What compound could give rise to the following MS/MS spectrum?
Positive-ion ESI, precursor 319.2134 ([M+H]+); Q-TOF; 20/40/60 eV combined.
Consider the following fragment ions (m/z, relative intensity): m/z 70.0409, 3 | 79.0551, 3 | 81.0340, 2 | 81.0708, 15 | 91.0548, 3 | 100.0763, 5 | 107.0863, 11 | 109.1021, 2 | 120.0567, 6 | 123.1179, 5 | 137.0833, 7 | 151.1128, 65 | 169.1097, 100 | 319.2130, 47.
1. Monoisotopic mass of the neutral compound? 318.2056
2. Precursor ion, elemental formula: C17H27N4O2+
3. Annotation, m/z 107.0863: C8H11+
4. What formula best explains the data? C17H26N4O2
5. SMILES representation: COC1CC(c2ncn[nH]2)N(C(=O)C=C2CCC(C)(C)CC2)C1
